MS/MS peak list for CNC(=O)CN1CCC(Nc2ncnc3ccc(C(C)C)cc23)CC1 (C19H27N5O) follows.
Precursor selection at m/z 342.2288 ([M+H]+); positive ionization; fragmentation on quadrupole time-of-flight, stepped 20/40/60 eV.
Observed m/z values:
mz=84.0808 int=7.9 (C5H10N+)
mz=94.0655 int=3.0 (C6H8N+)
mz=96.0809 int=39.5 (C6H10N+)
mz=101.0712 int=9.3 (C4H9N2O+)
mz=124.0762 int=4.2 (C7H10NO+)
mz=153.1027 int=8.0 (C8H13N2O+)
mz=155.1184 int=10.7 (C8H15N2O+)
mz=172.0886 int=4.6 (C10H10N3+)
mz=173.0970 int=5.8
mz=188.1188 int=19.4 (C11H14N3+)
mz=240.1492 int=2.2 (C15H18N3+)
mz=342.2293 int=100.0 (C19H28N5O+)
